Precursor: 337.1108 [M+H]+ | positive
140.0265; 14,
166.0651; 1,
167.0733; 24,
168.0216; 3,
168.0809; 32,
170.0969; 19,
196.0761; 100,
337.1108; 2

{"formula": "C20H17ClN2O", "fragments": "196.0761 C13H10NO+, 170.0969 C12H12N+, 168.0809 C12H10N+, 167.0733 C12H9N+, 140.0265 C7H7ClN+", "smiles": "Cc1cc(Cl)ccc1NC(=O)c1cccc(-c2ccccn2)c1C", "instrument": "Bruker timsTOF Pro 2", "collision_energy": "40 eV", "ccs": "188.0"}
